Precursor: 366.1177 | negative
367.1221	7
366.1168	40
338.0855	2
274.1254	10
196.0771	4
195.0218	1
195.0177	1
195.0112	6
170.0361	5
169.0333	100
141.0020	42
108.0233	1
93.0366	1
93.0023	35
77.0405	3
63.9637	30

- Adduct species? [M-H]-
- Mass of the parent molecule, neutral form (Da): 367.1242
- Formula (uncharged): C21H21NO3S
- Key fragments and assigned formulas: 196.0771 C13H10NO-, 195.0112 C9H7O3S-, 169.0333 C8H9O2S-, 141.0020 C6H5O2S-, 93.0023 C2H5O2S-, 63.9637 O2S-
- Which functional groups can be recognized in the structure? amide; sulfone; benzene ring
- Write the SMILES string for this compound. c1cc2ccccc2cc1C(C)NC(=O)c1ccccc1S(=O)(=O)CC
- MS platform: Bruker timsTOF Pro 2
- Collision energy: 20/40/60 eV combined
- CCS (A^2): 190.2
